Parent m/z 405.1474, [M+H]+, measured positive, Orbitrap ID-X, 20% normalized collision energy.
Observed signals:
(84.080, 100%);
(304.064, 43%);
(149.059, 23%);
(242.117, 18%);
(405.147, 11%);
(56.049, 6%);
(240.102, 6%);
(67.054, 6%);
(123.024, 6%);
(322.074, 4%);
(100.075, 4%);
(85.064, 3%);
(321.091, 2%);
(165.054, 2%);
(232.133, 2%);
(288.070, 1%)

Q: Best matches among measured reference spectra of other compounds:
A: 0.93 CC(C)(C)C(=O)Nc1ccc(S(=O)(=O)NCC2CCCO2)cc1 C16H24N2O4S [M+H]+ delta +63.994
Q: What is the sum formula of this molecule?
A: C20H24N2O5S
Q: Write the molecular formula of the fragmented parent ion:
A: C20H25N2O5S+
Q: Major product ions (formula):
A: 304.064 C15H14NO4S+, 242.117 C15H16NO2+, 149.059 C9H9O2+, 84.080 C5H10N+, 56.049 C3H6N+
Q: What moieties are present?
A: amide, sulfonamide, benzene ring
Q: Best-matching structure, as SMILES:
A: CCOc1cccc(C(=O)Nc2ccc(S(=O)(=O)NCC3CCCO3)cc2)c1
